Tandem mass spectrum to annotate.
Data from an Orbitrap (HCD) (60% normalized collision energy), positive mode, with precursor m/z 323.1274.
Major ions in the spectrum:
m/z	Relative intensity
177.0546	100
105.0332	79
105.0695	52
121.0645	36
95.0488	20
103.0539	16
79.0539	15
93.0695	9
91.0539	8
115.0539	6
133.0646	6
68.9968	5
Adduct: [M+H]+
Neutral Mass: 322.1205
Precursor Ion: C20H19O4+
Fragments: 177.0546 C10H9O3+, 121.0645 C8H9O+, 105.0695 C8H9+, 105.0332 C7H5O+, 103.0539 C8H7+, 93.0695 C7H9+, 91.0539 C7H7+, 79.0539 C6H7+
Diagnostic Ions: 105.0332 = benzoyl
Formula: C20H18O4
Rdbe: 12
Class: Organooxygen compounds
Groups: ketone; benzene ring
Smiles: CCC(Oc1ccc2c(C)cc(=O)oc2c1)C(=O)c1ccccc1
